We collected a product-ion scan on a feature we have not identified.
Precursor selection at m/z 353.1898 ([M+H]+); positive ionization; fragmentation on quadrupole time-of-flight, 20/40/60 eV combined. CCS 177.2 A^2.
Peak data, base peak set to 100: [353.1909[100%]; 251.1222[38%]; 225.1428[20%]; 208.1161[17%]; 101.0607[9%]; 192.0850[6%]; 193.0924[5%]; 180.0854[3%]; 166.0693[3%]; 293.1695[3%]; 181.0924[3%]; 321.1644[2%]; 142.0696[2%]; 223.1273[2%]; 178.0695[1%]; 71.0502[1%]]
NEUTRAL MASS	352.1821
FRAGMENTS	251.1222 C13H19N2OS+; 225.1428 C12H21N2S+; 208.1161 C12H18NS+
FORMULA	C18H28N2O3S
SMILES	COC1(C(=O)N2CCC(c3nc(C(C)(C)C)cs3)CC2)CCOC1
